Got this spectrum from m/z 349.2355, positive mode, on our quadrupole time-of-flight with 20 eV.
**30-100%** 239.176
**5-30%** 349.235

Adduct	[M+H]+
Formula	C17H28N6O2
Smiles	CC1CN(C(=O)C2CCN(Cc3nnnn3C3CC3)CC2)CC(C)O1
